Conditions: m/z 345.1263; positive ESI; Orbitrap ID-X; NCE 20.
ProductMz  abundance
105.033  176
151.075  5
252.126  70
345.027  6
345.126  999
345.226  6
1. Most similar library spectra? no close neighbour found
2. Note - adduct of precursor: [M+H]+
3. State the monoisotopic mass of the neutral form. 344.1195
4. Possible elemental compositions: C18H20N2O3S (-1.3 ppm), C9H22FN6O3PS (-1.6 ppm), C8H16ClF3N10 (-2.8 ppm); 40 CHNOPSFCl formulas within 5 ppm
5. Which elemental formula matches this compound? C18H20N2O3S
6. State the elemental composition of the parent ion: C18H21N2O3S+
7. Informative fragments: 105.033 = benzoyl
8. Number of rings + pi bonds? 10
9. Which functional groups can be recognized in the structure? amide; aniline nitrogen; sulfonamide; benzene ring
10. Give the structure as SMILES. CCS(=O)(=O)Nc1ccc2c(c1)CN(C(=O)c1ccccc1)CC2
